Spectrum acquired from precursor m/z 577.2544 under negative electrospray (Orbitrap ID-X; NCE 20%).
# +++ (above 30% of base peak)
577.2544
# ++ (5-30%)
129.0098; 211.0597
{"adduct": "[M-H]-", "formula": "C32H38N2O8", "class": "Yohimbine alkaloids", "groups": "ester, methoxy, tertiary amine, benzene ring, indole, piperidine", "name": "Deserpidine", "smiles": "COC(=O)C1C2CC3c4[nH]c5ccccc5c4CCN3CC2CC(OC(=O)c2cc(OC)c(OC)c(OC)c2)C1OC", "main_family": "Apocynaceae"}
